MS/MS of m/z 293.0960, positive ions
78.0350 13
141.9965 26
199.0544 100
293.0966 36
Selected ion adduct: [M+H]+
Formulas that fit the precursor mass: C14H16N2O3S (+1.9 ppm), C15H9FN6 (+5.0 ppm), C15H17O4P (+7.8 ppm); 46 CHNOPSFCl formulas within 10 ppm
Formula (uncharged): C14H16N2O3S
Assigned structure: c1ncccc1S(=O)(=O)NCC(C)Oc1ccccc1
Instrument: Bruker timsTOF Pro 2
Collision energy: 20 eV
CCS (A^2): 160.6
